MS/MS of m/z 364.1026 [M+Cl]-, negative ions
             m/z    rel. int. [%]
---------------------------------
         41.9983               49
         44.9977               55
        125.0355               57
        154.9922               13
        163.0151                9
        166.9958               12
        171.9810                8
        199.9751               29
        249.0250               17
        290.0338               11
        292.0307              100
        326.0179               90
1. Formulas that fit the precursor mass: C12H19N5O6 (-1.0 ppm), C13H17F6N3 (+1.6 ppm), C18H17F2N3O (-2.3 ppm), C11H22F2N3O4P (+4.9 ppm); 24 CHNOPSFCl formulas within 5 ppm
2. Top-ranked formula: C18H17F2N3O
3. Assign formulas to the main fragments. 41.9983 CNO-
4. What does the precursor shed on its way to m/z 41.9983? C17H17ClF2N2
5. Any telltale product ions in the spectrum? 41.9983 = cyanate
6. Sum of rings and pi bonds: 11
7. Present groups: amide, benzene ring, pyrazole, aryl fluoride
8. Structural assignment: CC(C)n1nc(CNC(=O)c2ccc(F)c(F)c2)c2ccccc21
9. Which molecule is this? 3,4-DIFLUORO-N-{[1-(PROPAN-2-YL)-1H-INDAZOL-3-YL]METHYL}BENZAMIDE
10. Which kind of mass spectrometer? Orbitrap ID-X, MSn scans merged into one pseudo-MS2
11. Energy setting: stepped or merged NCE 15/20/40/60
